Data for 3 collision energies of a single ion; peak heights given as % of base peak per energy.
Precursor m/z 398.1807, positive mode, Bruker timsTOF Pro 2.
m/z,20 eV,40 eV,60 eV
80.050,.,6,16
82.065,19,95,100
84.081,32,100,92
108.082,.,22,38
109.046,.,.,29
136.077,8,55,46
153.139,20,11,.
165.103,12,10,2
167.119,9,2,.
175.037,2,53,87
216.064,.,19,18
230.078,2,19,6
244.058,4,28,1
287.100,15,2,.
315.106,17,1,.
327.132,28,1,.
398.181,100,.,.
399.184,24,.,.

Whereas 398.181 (C18H23F3N5O2+) is the most intense fragment under gentle conditions, 82.065 (C5H8N+) prevails under harsh ones.
Name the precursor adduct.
[M+H]+
Major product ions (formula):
315.106 C13H14F3N4O2+; 216.064 C10H9F3NO+; 175.037 C8H6F3O+; 84.081 C5H10N+; 82.065 C5H8N+
Elemental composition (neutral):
C18H22F3N5O2
Which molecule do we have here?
N,5-dimethyl-1-(piperidin-4-yl)-N-{[3-(trifluoromethoxy)phenyl]methyl}-1H-1,2,3-triazole-4-carboxamide
Structural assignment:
Cc1c(C(=O)N(C)Cc2cccc(OC(F)(F)F)c2)nnn1C1CCNCC1
